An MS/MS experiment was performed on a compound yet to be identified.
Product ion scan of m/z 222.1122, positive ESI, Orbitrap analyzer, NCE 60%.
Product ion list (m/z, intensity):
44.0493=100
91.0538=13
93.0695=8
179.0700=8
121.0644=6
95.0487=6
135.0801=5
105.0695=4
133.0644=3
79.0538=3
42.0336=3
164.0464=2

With [M+H]+ as the ion type, we get M = 222.1122 - 1.0073 = 221.1049.
Q: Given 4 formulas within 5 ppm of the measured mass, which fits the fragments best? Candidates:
C10H17F2NS -0.2 ppm, 77%
C12H15NO3 -1.2 ppm, 100%
C7H16ClN5O +2.6 ppm, 64%
C6H16N5O2P +3.4 ppm, 80%
The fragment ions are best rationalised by C12H15NO3 (delta -1.2 ppm, RDBE 6).
Breaking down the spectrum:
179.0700 C10H11O3+, loss of C2H5N
135.0801 C9H11O+, loss of C3H5NO2
121.0644 C8H9O+, loss of C4H7NO2
95.0487 C6H7O+, loss of C6H9NO2
93.0695 C7H9+, loss of C5H7NO3
91.0538 C7H7+, loss of C5H9NO3; benzyl/tropylium
44.0493 C2H6N+, loss of C10H10O3
Answer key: Hydrocotarnine (C12H15NO3); SMILES COc1c2c(cc3c1OCO3)CCN(C)C2
Which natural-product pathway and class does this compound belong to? Alkaloids; Tyrosine alkaloids; Amarylidaceae alkaloids
